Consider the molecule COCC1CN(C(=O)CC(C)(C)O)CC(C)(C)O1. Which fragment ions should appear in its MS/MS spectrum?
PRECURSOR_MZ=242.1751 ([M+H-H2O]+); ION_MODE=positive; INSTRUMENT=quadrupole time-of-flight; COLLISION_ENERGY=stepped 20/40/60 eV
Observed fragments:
strong (>30%): 84.0819 [C5H10N+] 112.0765 [C6H10NO+] 142.0855 [C7H12NO2+] 160.1337 [C8H18NO2+] 186.1131 [C9H16NO3+] 210.1521 242.1760 [C13H24NO3+]
medium (5-30%): 80.0496 [C5H6N+] 83.0488 [C5H7O+] 126.0927 [C7H12NO+]
CCS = 157.2
